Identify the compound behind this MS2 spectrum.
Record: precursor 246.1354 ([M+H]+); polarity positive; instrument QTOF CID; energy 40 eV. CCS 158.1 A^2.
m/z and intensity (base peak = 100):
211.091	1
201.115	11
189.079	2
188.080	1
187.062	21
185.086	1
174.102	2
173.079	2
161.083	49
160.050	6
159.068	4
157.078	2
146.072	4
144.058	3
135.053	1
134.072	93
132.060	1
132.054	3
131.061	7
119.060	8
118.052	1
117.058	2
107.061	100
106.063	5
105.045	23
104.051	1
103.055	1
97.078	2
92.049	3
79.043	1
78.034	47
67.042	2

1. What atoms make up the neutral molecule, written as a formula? C12H15N5O
2. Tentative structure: CCC(N)C(=O)Nc1cnn(-c2ccccn2)c1
